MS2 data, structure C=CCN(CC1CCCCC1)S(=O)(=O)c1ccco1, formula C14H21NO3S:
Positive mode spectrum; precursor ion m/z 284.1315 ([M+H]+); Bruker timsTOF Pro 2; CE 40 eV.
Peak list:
130.981 999
83.014 356
79.055 133
97.102 122
77.040 93
95.087 66
81.071 43
Ion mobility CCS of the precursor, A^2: 160.3
